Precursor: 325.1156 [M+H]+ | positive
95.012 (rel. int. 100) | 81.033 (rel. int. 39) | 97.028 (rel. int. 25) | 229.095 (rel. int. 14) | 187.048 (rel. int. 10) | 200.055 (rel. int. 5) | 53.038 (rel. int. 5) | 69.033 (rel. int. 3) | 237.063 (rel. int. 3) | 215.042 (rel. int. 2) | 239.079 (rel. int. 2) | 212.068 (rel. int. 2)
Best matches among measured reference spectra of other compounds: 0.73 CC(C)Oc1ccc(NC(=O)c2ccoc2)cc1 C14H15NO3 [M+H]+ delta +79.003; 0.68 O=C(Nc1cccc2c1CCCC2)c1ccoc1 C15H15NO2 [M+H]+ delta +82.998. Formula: C16H15F3N2O2. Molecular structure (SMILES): O=C(Nc1cc(C(F)(F)F)ccc1N1CCCC1)c1ccco1. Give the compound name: N-[2-(1-pyrrolidinyl)-5-(trifluoromethyl)phenyl]-2-furamide. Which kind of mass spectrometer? Orbitrap ID-X. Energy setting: NCE 60%.
